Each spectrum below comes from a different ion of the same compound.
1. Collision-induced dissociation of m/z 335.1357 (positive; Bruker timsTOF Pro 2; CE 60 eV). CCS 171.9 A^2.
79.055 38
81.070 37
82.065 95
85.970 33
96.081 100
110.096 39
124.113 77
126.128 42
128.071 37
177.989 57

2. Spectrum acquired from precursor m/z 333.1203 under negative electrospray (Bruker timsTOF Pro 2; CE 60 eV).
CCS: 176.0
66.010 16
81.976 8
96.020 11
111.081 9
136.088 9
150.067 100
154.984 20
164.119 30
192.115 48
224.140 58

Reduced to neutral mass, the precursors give 334.1284 from 335.1357 as [M+H]+, 334.1276 from 333.1203 as [M-H]-.
formula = C13H20F2N4O2S
fragments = from the [M+H]+ precursor, 177.989 C4H2F2N3OS+; 126.128 C8H16N+; 124.113 C8H14N+; 96.081 C6H10N+; 82.065 C5H8N+
name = N-[5-(difluoromethyl)-1,3,4-thiadiazol-2-yl]-2-(methoxymethyl)-2-propylpyrrolidine-1-carboxamide
smiles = CCCC1(COC)CCCN1C(=O)Nc1nnc(C(F)F)s1
